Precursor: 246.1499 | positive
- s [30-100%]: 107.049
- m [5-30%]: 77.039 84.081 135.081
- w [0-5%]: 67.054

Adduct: [M+H-H2O]+
Neutral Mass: 263.1521
Formula: C15H21NO3
Fragments: 135.081 C9H11O+, 107.049 C7H7O+, 84.081 C5H10N+
Smiles: CCOc1ccc(CC(=O)NCC2(O)CCC2)cc1
Name: 2-(4-ethoxyphenyl)-N-[(1-hydroxycyclobutyl)methyl]acetamide
Instrument: Bruker timsTOF Pro 2
Collision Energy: 40 eV
Ccs: 162.4
